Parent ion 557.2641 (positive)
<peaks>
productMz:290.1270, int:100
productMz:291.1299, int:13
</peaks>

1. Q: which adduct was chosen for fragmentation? [2M+Na]+
2. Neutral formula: C16H17N3O
3. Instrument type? Bruker timsTOF Pro 2
4. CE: 40 eV
5. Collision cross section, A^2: 227.8
